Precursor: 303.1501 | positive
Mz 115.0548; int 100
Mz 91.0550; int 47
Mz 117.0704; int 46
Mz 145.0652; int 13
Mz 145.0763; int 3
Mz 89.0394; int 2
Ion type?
[M+H]+
Give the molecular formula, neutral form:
C20H18N2O
Which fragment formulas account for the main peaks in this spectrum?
145.0763 C9H9N2+, 145.0652 C10H9O+, 117.0704 C9H9+, 115.0548 C9H7+, 91.0550 C7H7+
Diagnostic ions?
91.0550 = benzyl/tropylium
Structure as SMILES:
N#Cc1cccc(C2(NC(=O)c3ccc4c(c3)CCC4)CC2)c1
Instrument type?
Bruker timsTOF Pro 2
Collision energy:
60 eV
